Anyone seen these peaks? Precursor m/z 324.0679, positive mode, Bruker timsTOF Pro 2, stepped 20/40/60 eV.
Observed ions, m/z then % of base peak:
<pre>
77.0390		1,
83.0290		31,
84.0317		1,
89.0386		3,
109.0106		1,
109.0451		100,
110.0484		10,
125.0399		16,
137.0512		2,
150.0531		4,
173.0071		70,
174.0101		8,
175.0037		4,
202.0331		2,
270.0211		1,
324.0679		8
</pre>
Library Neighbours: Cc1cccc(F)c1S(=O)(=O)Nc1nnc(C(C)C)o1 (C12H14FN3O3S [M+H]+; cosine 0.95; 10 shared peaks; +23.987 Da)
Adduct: [M+H-NH3]+
Candidate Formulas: C13H16F4N2O2S (+0.9 ppm), C10H20N4O5S2 (-1.0 ppm), C20H17ClO3 (+1.6 ppm); 99 CHNOPSFCl formulas within 10 ppm
Formula: C13H16F4N2O2S
Fragments: 173.0071 C7H6FO2S+; 150.0531 C6H7F3N+; 109.0451 C7H6F+
Diagnostic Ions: 109.0451 = fluorobenzyl
Groups: primary amine, sulfonamide, benzene ring, piperidine, trifluoromethyl, aryl fluoride
Smiles: Cc1cccc(S(=O)(=O)N2CC(N)CCC2C(F)(F)F)c1F
